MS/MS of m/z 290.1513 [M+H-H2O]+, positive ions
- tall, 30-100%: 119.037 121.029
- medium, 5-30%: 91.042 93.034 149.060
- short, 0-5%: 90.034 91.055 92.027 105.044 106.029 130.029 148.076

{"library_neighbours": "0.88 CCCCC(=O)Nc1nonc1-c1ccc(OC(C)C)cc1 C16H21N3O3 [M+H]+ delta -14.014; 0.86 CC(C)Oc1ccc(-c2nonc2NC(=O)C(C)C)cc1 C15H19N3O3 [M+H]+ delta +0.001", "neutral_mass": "307.1532", "formula": "C15H21N3O4", "fragments": "121.029 C7H5O2+; 119.037 C7H5NO+; 93.034 C6H5O+; 91.055 C7H7+; 91.042 C6H5N+; 90.034 C6H4N+", "groups": "amide, tertiary amine, pyridine, morpholine, pyrrolidine", "smiles": "O1CCN(C)C2CN(C(=O)Cn3c(C)cc(O)cc3=O)CC12", "instrument": "Bruker timsTOF Pro 2", "collision_energy": "60 eV"}
